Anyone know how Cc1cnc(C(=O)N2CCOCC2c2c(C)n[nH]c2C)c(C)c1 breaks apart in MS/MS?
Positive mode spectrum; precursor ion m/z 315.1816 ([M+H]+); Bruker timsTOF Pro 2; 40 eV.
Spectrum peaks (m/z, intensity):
(77.039, 5) <C6H5+> | (79.055, 5) | (106.065, 89) <C7H8N+> | (109.076, 2) <C6H9N2+> | (110.084, 3) <C6H10N2+> |
(124.076, 4) <C7H10NO+> | (133.076, 100) <C8H9N2+> | (134.060, 10) <C8H8NO+> | (139.087, 17) <C7H11N2O+> | (177.103, 44) <C10H13N2O+>
CCS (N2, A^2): 169.8
